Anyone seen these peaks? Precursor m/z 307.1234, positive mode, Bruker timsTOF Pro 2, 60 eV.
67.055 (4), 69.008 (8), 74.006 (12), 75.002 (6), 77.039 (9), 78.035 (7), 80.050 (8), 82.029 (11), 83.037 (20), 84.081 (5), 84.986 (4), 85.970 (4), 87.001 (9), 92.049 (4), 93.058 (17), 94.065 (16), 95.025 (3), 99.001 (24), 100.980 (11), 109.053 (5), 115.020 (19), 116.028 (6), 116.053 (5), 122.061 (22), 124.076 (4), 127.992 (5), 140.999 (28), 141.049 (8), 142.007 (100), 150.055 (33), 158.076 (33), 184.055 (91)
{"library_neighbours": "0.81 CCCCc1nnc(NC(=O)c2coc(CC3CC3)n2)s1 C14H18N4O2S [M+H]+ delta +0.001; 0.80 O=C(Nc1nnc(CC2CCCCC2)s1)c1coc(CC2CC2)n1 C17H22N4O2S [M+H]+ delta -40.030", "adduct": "[M+H]+", "neutral_mass": "306.1150", "candidate_formulas": "C22H14N2 (+1.4 ppm), C14H18N4O2S (+3.5 ppm), C7H21ClFN6O2P (+8.2 ppm), C18H20ClFO (-8.3 ppm), C16H19ClN2O2 (+8.6 ppm); 44 CHNOPSFCl formulas within 10 ppm", "formula": "C14H18N4O2S", "smiles": "CC(C)Cc1nnc(NC(=O)c2coc(CC3CC3)n2)s1", "name": "2-(cyclopropylmethyl)-N-[5-(2-methylpropyl)-1,3,4-thiadiazol-2-yl]-1,3-oxazole-4-carboxamide"}
